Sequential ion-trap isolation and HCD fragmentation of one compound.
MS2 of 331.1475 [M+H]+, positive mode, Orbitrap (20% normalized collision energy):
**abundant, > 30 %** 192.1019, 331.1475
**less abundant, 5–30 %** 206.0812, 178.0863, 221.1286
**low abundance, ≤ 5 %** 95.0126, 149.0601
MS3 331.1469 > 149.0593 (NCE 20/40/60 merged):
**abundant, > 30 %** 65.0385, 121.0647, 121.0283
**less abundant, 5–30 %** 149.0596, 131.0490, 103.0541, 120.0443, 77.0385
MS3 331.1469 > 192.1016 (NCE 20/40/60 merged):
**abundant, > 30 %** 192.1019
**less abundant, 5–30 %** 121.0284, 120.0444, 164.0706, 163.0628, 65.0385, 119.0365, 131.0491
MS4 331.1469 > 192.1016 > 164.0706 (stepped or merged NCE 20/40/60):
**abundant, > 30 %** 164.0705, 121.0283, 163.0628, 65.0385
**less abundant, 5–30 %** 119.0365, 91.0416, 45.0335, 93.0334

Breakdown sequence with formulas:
C18H23N2O2S+ -(C9H14N2S)-> C9H9O2+
C18H23N2O2S+ -(C7H9NS)-> C11H14NO2+ -(C2H4)-> C9H10NO2+
1. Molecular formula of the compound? C18H22N2O2S
2. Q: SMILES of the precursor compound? CCOc1ccccc1C(=O)NCCN1CCc2sccc2C1
